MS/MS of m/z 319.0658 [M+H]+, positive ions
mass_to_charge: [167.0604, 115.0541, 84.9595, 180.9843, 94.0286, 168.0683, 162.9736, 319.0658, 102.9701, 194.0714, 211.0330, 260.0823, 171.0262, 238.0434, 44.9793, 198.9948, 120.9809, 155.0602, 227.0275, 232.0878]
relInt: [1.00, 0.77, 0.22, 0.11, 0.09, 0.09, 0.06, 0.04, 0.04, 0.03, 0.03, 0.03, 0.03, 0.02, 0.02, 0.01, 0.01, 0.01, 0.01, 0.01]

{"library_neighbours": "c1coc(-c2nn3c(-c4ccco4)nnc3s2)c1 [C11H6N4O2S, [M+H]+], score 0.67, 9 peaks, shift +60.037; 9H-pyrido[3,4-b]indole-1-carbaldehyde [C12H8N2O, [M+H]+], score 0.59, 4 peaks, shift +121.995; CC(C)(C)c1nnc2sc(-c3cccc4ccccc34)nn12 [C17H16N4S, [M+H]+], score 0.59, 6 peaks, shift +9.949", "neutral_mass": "318.0575", "formula": "C17H10N4OS", "rdbe": "15", "instrument": "Orbitrap ID-X", "collision_energy": "NCE 45"}
